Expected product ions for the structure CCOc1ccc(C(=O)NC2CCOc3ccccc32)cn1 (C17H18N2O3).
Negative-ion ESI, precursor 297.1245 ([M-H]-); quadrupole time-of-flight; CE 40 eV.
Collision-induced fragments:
| mass/charge | Abundance | Annotation |
| ----- | ----- | ----- |
| 269.0935 | 32 | C15H13N2O3- |
| 240.0534 | 100 | C13H8N2O3- |
| 239.0475 | 24 | C13H7N2O3- |
| 211.0509 | 25 | C12H7N2O2- |
| 118.0305 | 30 | C7H4NO- |
| 93.0359 | 16 | C6H5O- |
| 93.0219 | 14 | C5H3NO- |
CCS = 177.5
